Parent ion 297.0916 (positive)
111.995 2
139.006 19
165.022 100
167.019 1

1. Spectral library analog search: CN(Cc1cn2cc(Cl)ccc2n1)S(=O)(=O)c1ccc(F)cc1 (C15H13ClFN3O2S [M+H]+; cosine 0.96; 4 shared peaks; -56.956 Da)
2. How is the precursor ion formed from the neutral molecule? [M+H]+
3. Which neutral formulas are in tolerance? C13H14ClFN4O (+1.0 ppm), C9H15F2N4O3P (-2.2 ppm), C11H10F2N6O2 (+3.4 ppm); 47 CHNOPSFCl formulas within 10 ppm
4. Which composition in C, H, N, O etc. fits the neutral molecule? C13H14ClFN4O
5. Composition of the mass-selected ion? C13H15ClFN4O+
6. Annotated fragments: 165.022 C8H6ClN2+
7. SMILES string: NC(=O)C1CC(F)CN1Cc1cn2cc(Cl)ccc2n1
8. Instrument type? Bruker timsTOF Pro 2
9. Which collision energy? 40 eV
10. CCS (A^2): 164.3
